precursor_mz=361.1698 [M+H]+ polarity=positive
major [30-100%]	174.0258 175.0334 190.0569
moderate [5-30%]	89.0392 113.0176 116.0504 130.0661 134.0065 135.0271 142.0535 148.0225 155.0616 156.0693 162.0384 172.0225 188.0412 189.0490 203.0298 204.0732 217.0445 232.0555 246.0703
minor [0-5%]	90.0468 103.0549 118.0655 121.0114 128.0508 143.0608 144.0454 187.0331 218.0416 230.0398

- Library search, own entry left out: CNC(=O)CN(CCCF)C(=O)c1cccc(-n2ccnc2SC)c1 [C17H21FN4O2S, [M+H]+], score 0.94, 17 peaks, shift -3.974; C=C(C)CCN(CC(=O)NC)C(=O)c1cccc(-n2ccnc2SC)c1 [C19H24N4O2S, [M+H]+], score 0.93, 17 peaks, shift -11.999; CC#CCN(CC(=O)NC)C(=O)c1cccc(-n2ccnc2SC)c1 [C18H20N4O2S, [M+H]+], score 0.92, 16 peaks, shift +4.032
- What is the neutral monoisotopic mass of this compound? 360.1620
- Best-fit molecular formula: C18H24N4O2S
- SMILES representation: O=C(CN(CC(C)C)C(=O)c1cccc(-n2ccnc2SC)c1)NC
- Instrument: Bruker timsTOF Pro 2
- CE: 60 eV
- CCS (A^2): 190.6
